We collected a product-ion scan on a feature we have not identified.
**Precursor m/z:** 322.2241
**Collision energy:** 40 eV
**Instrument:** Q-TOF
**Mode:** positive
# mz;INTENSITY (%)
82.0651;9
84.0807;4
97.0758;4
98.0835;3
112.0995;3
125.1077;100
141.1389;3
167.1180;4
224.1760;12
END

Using [M+H]+, the arithmetic 322.2241 - 1.0073 gives 321.2168 Da for M.
Formula: C16H27N5O2, +1.1 ppm, RDBE 6 (one of 10 candidates at 10 ppm).
Interpretation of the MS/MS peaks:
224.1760 C12H22N3O+, loss of C4H6N2O
167.1180 C9H15N2O+, loss of C7H13N3O
125.1077 C7H13N2+, loss of C9H15N3O2
97.0758 C5H9N2+, loss of C11H19N3O2
84.0807 C5H10N+, loss of C11H18N4O2
82.0651 C5H8N+, loss of C11H20N4O2
Our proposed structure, CCc1nnc(C(C)N2CCN(CCC(=O)NC3CC3)CC2)o1, matches the formula C16H27N5O2.
Exact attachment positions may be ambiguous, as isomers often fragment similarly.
